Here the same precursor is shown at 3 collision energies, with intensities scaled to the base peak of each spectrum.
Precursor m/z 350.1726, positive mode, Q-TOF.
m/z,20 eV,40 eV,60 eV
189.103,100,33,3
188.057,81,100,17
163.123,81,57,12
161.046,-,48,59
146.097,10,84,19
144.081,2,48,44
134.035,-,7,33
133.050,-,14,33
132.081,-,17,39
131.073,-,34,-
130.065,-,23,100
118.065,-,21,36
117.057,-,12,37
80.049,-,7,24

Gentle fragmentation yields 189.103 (C11H13N2O+) as the main ion, while stronger fragmentation makes 130.065 (C9H8N+) the main ion.
adduct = [M+H]+
formula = C18H19N7O
smiles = O=C(Nc1cccnc1-n1cncn1)N1CCC(c2ccncc2)CC1
name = 4-(pyridin-4-yl)-N-[2-(1H-1,2,4-triazol-1-yl)pyridin-3-yl]piperidine-1-carboxamide
